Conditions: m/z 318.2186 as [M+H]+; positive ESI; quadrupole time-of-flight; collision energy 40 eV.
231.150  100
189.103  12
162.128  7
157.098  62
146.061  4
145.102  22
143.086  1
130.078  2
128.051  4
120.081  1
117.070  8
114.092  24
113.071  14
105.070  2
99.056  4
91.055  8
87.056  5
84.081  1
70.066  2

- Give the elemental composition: C18H27N3O2
- Which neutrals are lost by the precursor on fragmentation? C4H9NO (morpholine) to 231.150
- Please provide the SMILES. CC1CC(c2ccccc2)CN1C(=O)NCCN1CCOCC1
